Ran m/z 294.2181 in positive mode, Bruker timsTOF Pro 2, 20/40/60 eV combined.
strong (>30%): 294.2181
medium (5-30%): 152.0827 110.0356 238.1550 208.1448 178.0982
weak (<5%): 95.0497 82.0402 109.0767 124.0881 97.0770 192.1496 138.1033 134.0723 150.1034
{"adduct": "[M+H]+", "fragments": "238.1550 C12H20N3O2+; 208.1448 C11H18N3O+; 152.0827 C7H10N3O+", "formula": "C16H27N3O2", "groups": "amide, alcohol, pyrazole", "smiles": "CC(C)Cn1ncc(NC(=O)C(O)C2CCC2)c1C(C)C"}
